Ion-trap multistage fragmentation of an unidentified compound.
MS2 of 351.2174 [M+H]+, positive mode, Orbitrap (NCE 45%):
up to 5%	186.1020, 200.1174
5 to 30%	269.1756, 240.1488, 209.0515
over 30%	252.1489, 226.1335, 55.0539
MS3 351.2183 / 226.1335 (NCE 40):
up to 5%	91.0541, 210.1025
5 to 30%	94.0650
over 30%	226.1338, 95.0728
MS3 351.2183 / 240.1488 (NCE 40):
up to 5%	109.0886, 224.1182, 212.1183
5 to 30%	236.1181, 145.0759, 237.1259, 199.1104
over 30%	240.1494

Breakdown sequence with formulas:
C21H27N4O+, minus C7H11NO gives C14H16N3+
C21H27N4O+, minus C6H9NO gives C15H18N3+
{"formula": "C21H26N4O", "smiles": "Cc1ccccc1Nc1nccc(C2CCCN(C(=O)C3CCC3)C2)n1"}
